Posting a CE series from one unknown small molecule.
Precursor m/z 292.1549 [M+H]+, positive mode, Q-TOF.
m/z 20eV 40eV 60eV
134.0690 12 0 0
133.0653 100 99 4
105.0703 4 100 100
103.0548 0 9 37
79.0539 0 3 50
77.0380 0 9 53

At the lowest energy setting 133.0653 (C9H9O+) is the base peak; at the highest, 105.0703 (C8H9+) is.
1. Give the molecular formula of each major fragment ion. 133.0653 C9H9O+, 105.0703 C8H9+, 103.0548 C8H7+, 77.0380 C6H5+
2. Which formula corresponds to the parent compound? C16H21NO4
3. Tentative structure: Cc1ccc(C)c(C(=O)N(CC(=O)O)C2CCOCC2)c1
4. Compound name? 2-[1-(2,5-dimethylphenyl)-N-(oxan-4-yl)formamido]acetic acid
